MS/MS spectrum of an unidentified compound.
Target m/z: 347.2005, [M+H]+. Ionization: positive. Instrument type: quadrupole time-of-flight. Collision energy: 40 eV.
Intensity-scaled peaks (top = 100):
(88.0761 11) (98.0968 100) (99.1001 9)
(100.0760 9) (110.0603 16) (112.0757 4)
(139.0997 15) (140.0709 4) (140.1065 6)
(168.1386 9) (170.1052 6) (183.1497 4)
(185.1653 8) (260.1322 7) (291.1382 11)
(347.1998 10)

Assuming [M+H]+, subtracting the adduct gives 347.2005 - 1.0073 = 346.1932 Da for the neutral.
Formula: C16H30N2O4S, +1.7 ppm, RDBE 3 (one of 36 candidates at 10 ppm).
Identify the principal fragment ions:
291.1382 C12H23N2O4S+, loss of butene (C4H8)
260.1322 C12H22NO3S+, loss of morpholine (C4H9NO)
185.1653 C10H21N2O+, loss of C6H10O3S
168.1386 C10H18NO+, loss of C6H13NO3S
139.0997 C8H13NO+, loss of C8H18NO3S
110.0603 C6H8NO+, loss of C10H23NO3S
100.0760 C5H10NO+, loss of C11H21NO3S; methylene-morpholinium
98.0968 C6H12N+, loss of C10H19NO4S
88.0761 C4H10NO+, loss of C12H21NO3S
Fragment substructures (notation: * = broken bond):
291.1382 *S(=O)(=O)CC(=O)N1CC(CC)C(N2CCOCC2)C1
260.1322 *C1CN(C(=O)CS(=O)(=O)CC(C)C)CC1CC
185.1653 *N1CC(CC)C(N2CCOCC2)C1
168.1386 *CC(CC)C(C*)N1CCOCC1
All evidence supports C16H30N2O4S with the connectivity CCC1CN(C(=O)CS(=O)(=O)CC(C)C)CC1N1CCOCC1.
